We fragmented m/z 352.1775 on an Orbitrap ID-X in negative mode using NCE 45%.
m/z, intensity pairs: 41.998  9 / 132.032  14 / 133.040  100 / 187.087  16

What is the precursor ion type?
[M-H]-
Determine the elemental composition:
C19H23N5O2
Precursor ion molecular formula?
C19H22N5O2-
Annotated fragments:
133.040 C7H5N2O-, 41.998 CNO-
Signature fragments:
41.998 = cyanate
Assigned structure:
c12ccccc1n(C1CCN(C(=O)c3cc(C)nn3CC)CC1)c(=O)[nH]2
